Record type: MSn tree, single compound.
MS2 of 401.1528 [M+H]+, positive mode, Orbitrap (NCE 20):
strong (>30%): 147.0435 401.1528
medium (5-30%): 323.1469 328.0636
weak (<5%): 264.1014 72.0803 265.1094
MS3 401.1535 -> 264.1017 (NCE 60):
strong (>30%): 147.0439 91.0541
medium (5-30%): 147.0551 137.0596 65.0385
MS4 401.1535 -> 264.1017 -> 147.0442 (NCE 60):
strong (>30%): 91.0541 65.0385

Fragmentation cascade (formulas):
C21H25N2O4S+ -(C4H11NO2S)-> C17H14NO2+ -(C8H7N)-> C9H7O2+
Question: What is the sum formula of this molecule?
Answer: C21H24N2O4S
Question: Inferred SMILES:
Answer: CCN(CC)S(=O)(=O)c1ccc2c(c1)CCN2C(=O)c1ccc2c(c1)CCO2
